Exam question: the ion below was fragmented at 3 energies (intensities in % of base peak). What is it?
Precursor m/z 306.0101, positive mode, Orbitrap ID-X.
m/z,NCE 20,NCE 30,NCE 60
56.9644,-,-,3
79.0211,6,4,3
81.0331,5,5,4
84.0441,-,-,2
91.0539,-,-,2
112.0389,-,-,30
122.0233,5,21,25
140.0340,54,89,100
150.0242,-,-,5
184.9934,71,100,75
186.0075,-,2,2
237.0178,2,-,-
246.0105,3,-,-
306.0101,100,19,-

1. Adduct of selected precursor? [M+H]+
2. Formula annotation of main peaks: 184.9934 C7H6ClN2S+; 122.0233 C6H4NO2+
3. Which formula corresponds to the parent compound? C13H8ClN3O2S
4. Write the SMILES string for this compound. O=C(Nc1nc2c(Cl)cccc2s1)c1ccc[nH]c1=O
